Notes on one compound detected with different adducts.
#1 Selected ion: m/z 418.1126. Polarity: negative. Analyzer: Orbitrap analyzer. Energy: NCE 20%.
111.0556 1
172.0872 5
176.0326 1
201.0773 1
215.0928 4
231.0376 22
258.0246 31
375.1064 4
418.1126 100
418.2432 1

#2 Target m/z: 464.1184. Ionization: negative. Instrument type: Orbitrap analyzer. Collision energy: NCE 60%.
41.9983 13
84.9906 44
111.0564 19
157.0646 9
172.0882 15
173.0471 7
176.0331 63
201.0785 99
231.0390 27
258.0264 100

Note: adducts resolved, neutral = 419.1199 from 418.1126 as [M-H]-, 419.1202 from 464.1184 as [M+HCOO]-.
1. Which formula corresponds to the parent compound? C19H16F3N5O3
2. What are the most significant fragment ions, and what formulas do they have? from the [M-H]- precursor, 215.0928 C11H11N4O-
3. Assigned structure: C(=O)(Cn1nc(-c2cccnc2)n(C2CC2)c1=O)Nc1ccc(OC(F)(F)F)cc1
